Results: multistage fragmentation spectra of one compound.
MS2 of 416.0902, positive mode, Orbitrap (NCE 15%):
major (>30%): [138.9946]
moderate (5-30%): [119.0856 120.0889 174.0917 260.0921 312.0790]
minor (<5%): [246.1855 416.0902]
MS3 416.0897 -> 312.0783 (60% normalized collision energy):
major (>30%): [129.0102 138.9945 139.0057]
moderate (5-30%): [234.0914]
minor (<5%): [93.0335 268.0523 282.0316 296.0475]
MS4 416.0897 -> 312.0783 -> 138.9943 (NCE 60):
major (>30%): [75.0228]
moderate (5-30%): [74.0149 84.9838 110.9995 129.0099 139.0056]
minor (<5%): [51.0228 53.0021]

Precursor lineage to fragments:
C21H19ClNO6+ -(C3H4O4)-> C18H15ClNO2+ -(C11H11NO)-> C7H4ClO+
ADDUCT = [M+H]+
FORMULA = C21H18ClNO6
CLASS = Indoles and derivatives / Benzoylindoles
SMILES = COc1ccc2c(c1)c(CC(=O)OCC(=O)O)c(C)n2C(=O)c1ccc(Cl)cc1
NAME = acemetacin
